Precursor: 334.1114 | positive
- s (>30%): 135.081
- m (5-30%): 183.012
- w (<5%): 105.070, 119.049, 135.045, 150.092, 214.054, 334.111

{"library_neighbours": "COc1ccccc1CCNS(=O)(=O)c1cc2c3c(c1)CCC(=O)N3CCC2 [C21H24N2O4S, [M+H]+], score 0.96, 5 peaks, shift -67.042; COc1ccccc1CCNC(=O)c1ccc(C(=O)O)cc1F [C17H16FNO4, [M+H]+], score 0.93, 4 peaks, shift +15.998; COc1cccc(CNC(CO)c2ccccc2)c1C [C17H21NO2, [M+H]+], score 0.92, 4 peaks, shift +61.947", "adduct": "[M+H]+", "formula": "C17H19NO4S", "fragments": "183.012 C8H7O3S+, 135.081 C9H11O+, 105.070 C8H9+", "smiles": "COc1ccccc1CCNS(=O)(=O)c1ccc2c(c1)CCO2", "instrument": "Bruker timsTOF Pro 2", "collision_energy": "20 eV", "ccs": "172.1"}
